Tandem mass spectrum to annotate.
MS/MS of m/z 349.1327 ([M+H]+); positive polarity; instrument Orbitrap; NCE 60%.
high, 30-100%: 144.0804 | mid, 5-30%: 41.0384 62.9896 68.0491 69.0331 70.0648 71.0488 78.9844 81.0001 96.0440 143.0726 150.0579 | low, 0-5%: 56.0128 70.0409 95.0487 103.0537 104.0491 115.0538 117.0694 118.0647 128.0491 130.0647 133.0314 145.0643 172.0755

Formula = C16H20N4O3S
Smiles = Cc1c(CC(=O)N2CCC(S(C)(=O)=O)C2)nnn1-c1ccccc1
